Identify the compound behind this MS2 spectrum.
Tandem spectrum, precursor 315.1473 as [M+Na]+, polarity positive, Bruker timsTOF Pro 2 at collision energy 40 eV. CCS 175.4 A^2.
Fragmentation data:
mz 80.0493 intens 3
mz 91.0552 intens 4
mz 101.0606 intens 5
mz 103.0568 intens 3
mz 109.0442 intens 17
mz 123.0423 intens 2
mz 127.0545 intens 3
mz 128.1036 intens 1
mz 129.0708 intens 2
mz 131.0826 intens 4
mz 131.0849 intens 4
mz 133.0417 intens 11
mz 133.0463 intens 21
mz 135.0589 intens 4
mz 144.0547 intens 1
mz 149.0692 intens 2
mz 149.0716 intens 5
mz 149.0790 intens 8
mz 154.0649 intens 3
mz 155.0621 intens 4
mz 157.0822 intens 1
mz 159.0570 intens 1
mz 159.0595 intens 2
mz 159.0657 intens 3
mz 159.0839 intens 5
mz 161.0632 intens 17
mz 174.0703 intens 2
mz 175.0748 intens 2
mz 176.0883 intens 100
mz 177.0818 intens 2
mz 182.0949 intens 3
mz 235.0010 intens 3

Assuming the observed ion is [M+Na]+, M is 315.1473 - 22.9892 = 292.1581 Da.
17 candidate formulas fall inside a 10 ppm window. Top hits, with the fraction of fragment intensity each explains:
C16H21FN2O2 -2.1 ppm, 96%
C9H18F2N8O +3.1 ppm, 82%
C11H24N4O3S +4.0 ppm, 83%
C9H21FN8S -4.5 ppm, 79%
C12H17FN8 +7.0 ppm, 92%
With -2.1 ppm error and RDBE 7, C16H21FN2O2 fits the fragments better than the alternatives.
Reading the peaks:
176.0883 C11H11FN+, loss of C5H10NNaO2
154.0649 C11H8N+, loss of C5H13FNNaO2
149.0790 C10H10F+, loss of C6H11N2NaO2
133.0463 C9H6F+, loss of C7H15N2NaO2
109.0442 C7H6F+, loss of C9H15N2NaO2; fluorobenzyl
Substructure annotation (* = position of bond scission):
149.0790 *C(CC)c1ccc(C)c(F)c1
109.0442 *c1ccc(C)c(F)c1
So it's C(CC)(NC(=O)C1CCCC(=O)N1)c1ccc(C)c(F)c1, which fits C16H21FN2O2.
